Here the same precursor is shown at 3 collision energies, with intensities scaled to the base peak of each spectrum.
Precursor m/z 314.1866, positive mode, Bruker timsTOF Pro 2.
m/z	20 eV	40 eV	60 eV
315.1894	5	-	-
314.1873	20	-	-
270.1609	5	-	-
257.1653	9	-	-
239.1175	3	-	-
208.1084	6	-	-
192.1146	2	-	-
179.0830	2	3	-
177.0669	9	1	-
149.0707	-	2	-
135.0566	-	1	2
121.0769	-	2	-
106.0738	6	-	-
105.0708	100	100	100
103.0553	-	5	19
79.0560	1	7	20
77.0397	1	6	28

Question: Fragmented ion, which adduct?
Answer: [M+H]+
Question: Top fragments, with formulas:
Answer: 105.0708 C8H9+, 103.0553 C8H7+, 79.0560 C6H7+, 77.0397 C6H5+
Question: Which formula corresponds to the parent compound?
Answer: C18H23N3O2
Question: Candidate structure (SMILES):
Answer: Cc1cccc(CN(C)C(=O)c2n[nH]c3c2CC(C)OC3C)c1
Question: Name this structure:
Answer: rac-(5R,7S)-N,5,7-trimethyl-N-[(3-methylphenyl)methyl]-1H,4H,5H,7H-pyrano[3,4-c]pyrazole-3-carboxamide
